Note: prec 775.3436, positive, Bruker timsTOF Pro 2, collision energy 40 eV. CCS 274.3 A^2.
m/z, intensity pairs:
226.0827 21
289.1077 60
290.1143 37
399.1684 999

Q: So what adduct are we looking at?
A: [2M+Na]+
Q: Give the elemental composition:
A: C23H24N2O3
Q: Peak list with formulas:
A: 399.1684 C23H24N2NaO3+, 290.1143 C17H17NNaO2+
Q: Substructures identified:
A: amide; benzene ring
Q: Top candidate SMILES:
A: O=C(NCC1(c2ccccc2)CC1)c1ccccc1OCc1c(C)noc1C
Q: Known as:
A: 2-[(3,5-dimethyl-1,2-oxazol-4-yl)methoxy]-N-[(1-phenylcyclopropyl)methyl]benzamide
